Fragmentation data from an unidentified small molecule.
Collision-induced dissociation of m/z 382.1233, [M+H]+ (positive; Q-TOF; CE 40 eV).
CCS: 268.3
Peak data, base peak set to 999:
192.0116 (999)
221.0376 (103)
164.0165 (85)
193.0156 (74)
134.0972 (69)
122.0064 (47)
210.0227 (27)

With [M+H]+ as the ion type, we get M = 382.1233 - 1.0073 = 381.1160.
Formula: C20H19N3O3S, +3.4 ppm, RDBE 13 (one of 126 candidates at 10 ppm).
Identify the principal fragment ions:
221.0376 C10H9N2O2S+, loss of C10H11NO
192.0116 C9H6NO2S+, loss of C11H14N2O
164.0165 C8H6NOS+, loss of C12H14N2O2
134.0972 C9H12N+, loss of C11H8N2O3S
122.0064 C6H4NS+, loss of C14H16N2O3
Substructures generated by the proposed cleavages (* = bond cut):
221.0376 *CNC(=O)c1nc(-c2cccs2)oc1C
192.0116 *C(=O)c1nc(-c2cccs2)oc1C
164.0165 *c1nc(-c2cccs2)oc1C
134.0972 *N1CCCc2ccccc21
Output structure Cc1oc(-c2cccs2)nc1C(=O)NCC(=O)N1CCCc2ccccc21, formula C20H19N3O3S.
